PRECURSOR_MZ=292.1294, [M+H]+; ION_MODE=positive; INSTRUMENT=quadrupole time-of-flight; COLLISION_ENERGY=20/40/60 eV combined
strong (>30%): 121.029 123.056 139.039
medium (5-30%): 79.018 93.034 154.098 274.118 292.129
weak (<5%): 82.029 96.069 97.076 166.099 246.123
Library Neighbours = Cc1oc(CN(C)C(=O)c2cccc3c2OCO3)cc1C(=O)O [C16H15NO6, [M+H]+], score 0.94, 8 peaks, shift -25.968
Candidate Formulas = C14H17N3O4 (+0.7 ppm), C8H18N7O3P (+4.3 ppm), C14H20ClF2NO (+6.8 ppm), C13H20F2NO2P (+7.4 ppm), C12H14FN7O (-7.8 ppm); 24 CHNOPSFCl formulas within 10 ppm
Formula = C14H17N3O4
Fragments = 274.118 C14H16N3O3+; 154.098 C7H12N3O+; 139.039 C7H7O3+; 123.056 C6H7N2O+; 121.029 C7H5O2+; 97.076 C5H9N2+; 93.034 C6H5O+; 79.018 C5H3O+
Smiles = Cn1cc(C(=O)N(C)Cc2cc(C(=O)O)c(C)o2)c(C)n1
